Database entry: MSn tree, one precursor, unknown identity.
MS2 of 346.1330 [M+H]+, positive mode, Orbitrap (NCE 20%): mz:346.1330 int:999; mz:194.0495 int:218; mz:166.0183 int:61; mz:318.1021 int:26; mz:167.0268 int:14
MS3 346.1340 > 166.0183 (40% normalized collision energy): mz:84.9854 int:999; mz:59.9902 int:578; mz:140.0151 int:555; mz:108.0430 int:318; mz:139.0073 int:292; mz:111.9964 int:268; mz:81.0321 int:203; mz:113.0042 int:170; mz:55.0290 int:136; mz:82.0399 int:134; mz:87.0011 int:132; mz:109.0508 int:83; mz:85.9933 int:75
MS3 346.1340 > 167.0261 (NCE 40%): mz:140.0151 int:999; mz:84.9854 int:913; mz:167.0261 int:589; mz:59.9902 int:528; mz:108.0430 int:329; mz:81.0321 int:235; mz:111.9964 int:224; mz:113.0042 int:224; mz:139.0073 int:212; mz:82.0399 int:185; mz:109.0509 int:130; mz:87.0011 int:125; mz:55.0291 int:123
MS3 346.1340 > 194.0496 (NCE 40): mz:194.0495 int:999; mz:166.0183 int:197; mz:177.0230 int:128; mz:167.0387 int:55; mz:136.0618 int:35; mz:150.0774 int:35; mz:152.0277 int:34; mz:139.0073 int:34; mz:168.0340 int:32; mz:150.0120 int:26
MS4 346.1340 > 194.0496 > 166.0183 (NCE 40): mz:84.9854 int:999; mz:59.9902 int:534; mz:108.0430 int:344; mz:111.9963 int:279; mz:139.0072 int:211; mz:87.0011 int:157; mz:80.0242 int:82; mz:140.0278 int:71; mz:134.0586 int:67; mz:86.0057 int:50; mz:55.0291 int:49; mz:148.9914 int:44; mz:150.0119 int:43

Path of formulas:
C16H20N5O2S+ -(C11H16O2)-> C5H4N5S+
C16H20N5O2S+ -(C11H15O2)-> C5H5N5S+
C16H20N5O2S+ -(C9H12O2)-> C7H8N5S+ -(C2H4)-> C5H4N5S+
- MolecularFormula: C16H19N5O2S
- Which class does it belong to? Organoheterocyclic compounds > Imidazopyrimidines > Purines and purine derivatives
- Compound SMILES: CCCOc1ccc(OCCSc2nc3ncnc(N)c3[nH]2)cc1
